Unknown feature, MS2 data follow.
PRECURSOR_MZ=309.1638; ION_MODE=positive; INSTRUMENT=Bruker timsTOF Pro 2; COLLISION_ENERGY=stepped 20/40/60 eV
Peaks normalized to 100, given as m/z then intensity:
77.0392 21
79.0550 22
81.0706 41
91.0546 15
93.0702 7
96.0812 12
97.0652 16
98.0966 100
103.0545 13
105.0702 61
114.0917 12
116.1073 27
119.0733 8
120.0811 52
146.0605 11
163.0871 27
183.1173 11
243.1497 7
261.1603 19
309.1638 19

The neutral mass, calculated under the [M+H]+ assumption, is 309.1638 - 1.0073 = 308.1565 Da.
Even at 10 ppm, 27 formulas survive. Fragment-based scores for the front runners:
C16H24N2O2S +2.2 ppm, 83%
C11H19F3N6O -2.3 ppm, 68%
C16H21FN2O3 +9.4 ppm, 83%
Tied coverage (C16H24N2O2S / C16H21FN2O3). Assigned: C16H24N2O2S | +2.2 ppm | RDBE 6
Going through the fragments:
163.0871 C9H11N2O+, loss of C7H14OS
120.0811 C8H10N+, loss of C8H15NO2S
116.1073 C6H14NO+, loss of C10H11NOS
105.0702 C8H9+, loss of C8H16N2O2S
98.0966 C6H12N+, loss of C10H13NO2S
81.0706 C6H9+, loss of C10H16N2O2S
79.0550 C6H7+, loss of C10H18N2O2S
Assign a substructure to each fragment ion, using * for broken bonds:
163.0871 *Cc1cccc(CNC(=O)N*)c1
120.0811 *Cc1cccc(CN*)c1
116.1073 *NC1CCC(O)CC1
105.0702 *Cc1cccc(C*)c1
The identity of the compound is N(C(=O)NCc1cccc(CSC)c1)C1CCC(O)CC1, formula C16H24N2O2S.
